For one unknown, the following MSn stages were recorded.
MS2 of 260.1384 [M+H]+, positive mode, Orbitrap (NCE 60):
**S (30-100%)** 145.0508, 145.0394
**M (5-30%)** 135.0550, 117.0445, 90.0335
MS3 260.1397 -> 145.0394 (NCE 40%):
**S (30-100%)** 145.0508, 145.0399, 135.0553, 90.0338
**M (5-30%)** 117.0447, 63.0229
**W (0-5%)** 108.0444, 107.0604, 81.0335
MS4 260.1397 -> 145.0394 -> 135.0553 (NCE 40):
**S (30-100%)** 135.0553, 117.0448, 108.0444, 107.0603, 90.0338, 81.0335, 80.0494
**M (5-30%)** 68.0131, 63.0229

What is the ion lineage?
C14H18N3O2+ -(C6H13NO)-> C8H5N2O+
Q: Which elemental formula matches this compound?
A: C14H17N3O2
Q: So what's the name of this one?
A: methanone,[4-(hydroxymethyl)-1-piperidinyl]-1h-indazol-5-yl-
Q: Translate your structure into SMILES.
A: O=C(c1ccc2[nH]ncc2c1)N1CCC(CO)CC1
